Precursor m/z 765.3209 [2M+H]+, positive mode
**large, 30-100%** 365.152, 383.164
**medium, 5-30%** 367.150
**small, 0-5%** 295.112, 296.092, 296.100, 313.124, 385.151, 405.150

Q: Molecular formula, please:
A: C18H26N2O5S
Q: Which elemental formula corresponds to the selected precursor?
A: C36H53N4O10S2+
Q: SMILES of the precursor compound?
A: Cc1ccc(S(=O)(=O)N2CCCC(NC(=O)C(C)C)C2)c(C)c1C(=O)O
Q: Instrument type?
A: Bruker timsTOF Pro 2
Q: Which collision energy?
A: 40 eV
Q: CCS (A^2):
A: 269.6
